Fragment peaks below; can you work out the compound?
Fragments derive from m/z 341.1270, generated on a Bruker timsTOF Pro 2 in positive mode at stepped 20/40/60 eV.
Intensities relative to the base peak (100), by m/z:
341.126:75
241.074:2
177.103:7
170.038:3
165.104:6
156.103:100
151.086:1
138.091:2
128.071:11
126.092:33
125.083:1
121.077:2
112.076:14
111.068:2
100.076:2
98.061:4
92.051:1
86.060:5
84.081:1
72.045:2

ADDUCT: [M+H]+
NEUTRAL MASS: 340.1190
PRECURSOR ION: C16H22ClN2O4+
FRAGMENTS: 177.103 C10H13N2O+; 156.103 C8H14NO2+; 128.071 C6H10NO2+; 126.092 C7H12NO+; 112.076 C6H10NO+
DIAGNOSTIC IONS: 100.076 = methylene-morpholinium
FORMULA: C16H21ClN2O4
RDBE: 7
GROUPS: amide; methoxy; tertiary amine; benzene ring; morpholine; aryl chloride
SMILES: COc1ccc(NC(=O)CN2CCOC3COCCC32)cc1Cl
